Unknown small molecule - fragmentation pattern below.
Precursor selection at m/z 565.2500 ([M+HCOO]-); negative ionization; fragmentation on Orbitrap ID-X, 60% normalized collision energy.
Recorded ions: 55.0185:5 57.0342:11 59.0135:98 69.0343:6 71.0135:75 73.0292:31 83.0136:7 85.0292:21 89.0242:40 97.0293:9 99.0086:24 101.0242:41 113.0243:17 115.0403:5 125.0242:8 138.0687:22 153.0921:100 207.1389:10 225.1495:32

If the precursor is [M+HCOO]-, then M = 565.2500 - 44.9982 = 520.2518 Da.
We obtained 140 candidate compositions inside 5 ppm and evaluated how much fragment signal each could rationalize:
C24H40O12 -0.3 ppm, 100%
C37H32N2O +0.6 ppm, 100%
C30H42Cl2O3 +1.3 ppm, 100%
Candidate C24H40O12 preferred (-0.3 ppm, RDBE 5); candidates such as C37H32N2O achieve the same coverage only with more heteroatom kinds.
Main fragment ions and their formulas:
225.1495 C13H21O3-, loss of C12H20O11
153.0921 C9H13O2-, loss of C16H28O12
101.0242 C4H5O3-, loss of C21H36O11
89.0242 C3H5O3-, loss of C22H36O11
73.0292 C3H5O2-, loss of C22H36O12
71.0135 C3H3O2-, loss of C22H38O12
59.0135 C2H3O2-, loss of C23H38O12; acetate or sugar cross-ring ion
Identified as CC(C=CC1(O)C(C)CC(=O)CC1(C)C)OC1OC(COC2OCC(O)C(O)C2O)C(O)C(O)C1O (molecular formula C24H40O12).
Predicted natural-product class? Terpenoids; Apocarotenoids; Megastigmanes
Reported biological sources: Alangium platanifolium
